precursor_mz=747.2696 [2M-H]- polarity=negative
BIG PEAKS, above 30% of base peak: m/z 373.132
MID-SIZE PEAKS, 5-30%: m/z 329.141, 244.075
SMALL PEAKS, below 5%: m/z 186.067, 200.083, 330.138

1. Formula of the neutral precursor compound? C21H18N4O3
2. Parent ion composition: C42H35N8O6-
3. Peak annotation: 373.132 C21H17N4O3-; 329.141 C20H17N4O-; 244.075 C17H10NO-; 186.067 C10H8N3O-
4. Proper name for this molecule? (2S)-3-(1H-indol-3-yl)-2-{[4-(1H-pyrazol-1-yl)phenyl]formamido}propanoic acid
5. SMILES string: O=C(NC(Cc1c[nH]c2ccccc12)C(=O)O)c1ccc(-n2cccn2)cc1
6. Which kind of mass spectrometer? Bruker timsTOF Pro 2
7. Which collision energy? 40 eV
8. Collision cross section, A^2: 262.6
